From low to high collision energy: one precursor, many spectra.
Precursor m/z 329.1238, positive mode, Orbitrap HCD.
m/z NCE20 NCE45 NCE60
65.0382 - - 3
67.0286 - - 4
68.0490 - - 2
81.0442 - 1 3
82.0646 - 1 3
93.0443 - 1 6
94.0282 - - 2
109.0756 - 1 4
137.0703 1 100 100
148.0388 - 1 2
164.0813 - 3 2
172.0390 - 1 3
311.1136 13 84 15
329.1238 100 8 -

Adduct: [M+H]+
Fragments: 311.1136 C16H15N4O3+
Formula: C16H16N4O4
Smiles: O=C(Nc1ccc2c(c1)OCO2)c1cc(N2CCOCC2)ncn1
